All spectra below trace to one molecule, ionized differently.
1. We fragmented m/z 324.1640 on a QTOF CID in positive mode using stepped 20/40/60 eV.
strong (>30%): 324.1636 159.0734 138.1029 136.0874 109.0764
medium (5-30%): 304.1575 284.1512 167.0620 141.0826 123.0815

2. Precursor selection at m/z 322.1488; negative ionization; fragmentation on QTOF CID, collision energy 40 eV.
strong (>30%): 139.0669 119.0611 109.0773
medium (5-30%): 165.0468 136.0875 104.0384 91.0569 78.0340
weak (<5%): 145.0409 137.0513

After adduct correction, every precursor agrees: 323.1567 from 324.1640 as [M+H]+; 323.1561 from 322.1488 as [M-H]-.
{"formula": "C15H19F2N5O", "fragments": "from the [M+H]+ precursor, 159.0734 C7H9F2N2+, 141.0826 C7H10FN2+, 138.1029 C7H12N3+, 136.0874 C7H10N3+, 109.0764 C6H9N2+", "smiles": "Cc1nn(C(F)F)c(C)c1CC(=O)Nc1cccnc1N(C)C"}
